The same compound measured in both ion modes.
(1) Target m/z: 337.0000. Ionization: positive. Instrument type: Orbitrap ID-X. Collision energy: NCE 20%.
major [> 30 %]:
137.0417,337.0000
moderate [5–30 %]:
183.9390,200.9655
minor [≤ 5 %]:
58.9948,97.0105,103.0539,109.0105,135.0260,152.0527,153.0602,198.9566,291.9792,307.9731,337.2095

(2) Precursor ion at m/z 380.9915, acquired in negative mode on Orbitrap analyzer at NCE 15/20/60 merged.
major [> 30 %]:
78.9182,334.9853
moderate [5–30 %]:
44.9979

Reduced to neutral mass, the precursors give 335.9927 from 337.0000 as [M+H]+, 335.9933 from 380.9915 as [M+HCOO]-.
Which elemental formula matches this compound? C14H13BrN2OS. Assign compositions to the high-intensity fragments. from the [M+H]+ precursor, 200.9655 C6H6BrN2O+; 183.9390 C6H3BrNO+; 137.0417 C8H9S+; 109.0105 C6H5S+. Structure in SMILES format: O=C(NCC1(c2ccsc2)CC1)c1cncc(Br)c1.
